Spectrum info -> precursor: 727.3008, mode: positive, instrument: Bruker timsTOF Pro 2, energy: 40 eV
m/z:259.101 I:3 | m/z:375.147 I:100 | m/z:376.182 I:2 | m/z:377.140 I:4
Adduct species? [2M+Na]+. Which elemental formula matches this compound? C18H25ClN2O3.
